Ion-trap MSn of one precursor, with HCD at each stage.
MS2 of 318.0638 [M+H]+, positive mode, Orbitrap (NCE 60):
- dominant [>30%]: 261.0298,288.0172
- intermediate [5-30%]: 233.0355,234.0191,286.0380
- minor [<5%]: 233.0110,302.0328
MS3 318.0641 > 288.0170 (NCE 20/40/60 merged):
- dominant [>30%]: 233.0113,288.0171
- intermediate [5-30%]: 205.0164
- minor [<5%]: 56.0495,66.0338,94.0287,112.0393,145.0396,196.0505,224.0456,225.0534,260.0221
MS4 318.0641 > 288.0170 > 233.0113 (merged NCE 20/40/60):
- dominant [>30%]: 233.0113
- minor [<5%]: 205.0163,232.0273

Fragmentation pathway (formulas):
C15H13ClN3O3+ -(C2H6)-> C13H7ClN3O3+ -(C2HNO)-> C11H6ClN2O2+
- Formula: C15H12ClN3O3
- SMILES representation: c1c(-c2nc3ncccc3o2)cc(NC(C)=O)c(OC)c1Cl
